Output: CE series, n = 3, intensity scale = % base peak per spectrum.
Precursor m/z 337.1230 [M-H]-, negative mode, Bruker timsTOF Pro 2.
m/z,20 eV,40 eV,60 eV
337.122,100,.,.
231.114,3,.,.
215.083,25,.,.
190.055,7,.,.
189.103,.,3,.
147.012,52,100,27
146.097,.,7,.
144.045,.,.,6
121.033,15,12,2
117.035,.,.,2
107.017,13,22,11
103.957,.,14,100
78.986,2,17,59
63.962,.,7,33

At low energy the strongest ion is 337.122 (C16H21N2O4S-), but at high energy 103.957 (C2O3S-) outgrows it.
MS2 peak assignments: 215.083 C12H11N2O2-; 147.012 C5H7O3S-; 121.033 C4H9O2S-; 107.017 C3H7O2S-; 103.957 C2O3S-; 78.986 CH3O2S-; 63.962 O2S-
What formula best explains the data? C16H22N2O4S
Structure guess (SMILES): CC(C)S(=O)(=O)CC(=O)N1CCNC(=O)CC1c1ccccc1
